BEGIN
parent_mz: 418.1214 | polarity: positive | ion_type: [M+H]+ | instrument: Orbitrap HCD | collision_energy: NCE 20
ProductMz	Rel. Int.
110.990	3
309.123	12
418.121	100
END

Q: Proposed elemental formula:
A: C23H19N3O3S
Q: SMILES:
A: c1(-c2c(NC(=O)c3cccs3)n(-c3ccccc3)nc(C)c2=O)ccc(OC)cc1
